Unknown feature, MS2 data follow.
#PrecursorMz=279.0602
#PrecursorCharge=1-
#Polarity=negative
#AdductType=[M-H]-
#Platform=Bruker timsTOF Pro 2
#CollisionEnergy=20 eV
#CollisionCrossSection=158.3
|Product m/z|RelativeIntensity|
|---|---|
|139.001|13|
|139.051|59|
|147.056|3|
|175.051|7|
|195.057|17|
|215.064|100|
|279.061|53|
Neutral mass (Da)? 280.0671
Key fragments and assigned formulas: 215.064 C9H9F2N2O2-; 195.057 C9H8FN2O2-; 175.051 C9H7N2O2-; 147.056 C8H7N2O-; 139.051 C6H7N2O2-; 139.001 C4H2F3O2-
Which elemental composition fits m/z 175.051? C9H7N2O2-
Which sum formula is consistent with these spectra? C10H11F3N2O4
Does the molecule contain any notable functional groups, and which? carboxylic acid, amide, trifluoromethyl
What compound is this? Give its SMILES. Cc1nc(C)c(C(=O)NC(CC(=O)O)C(F)(F)F)o1
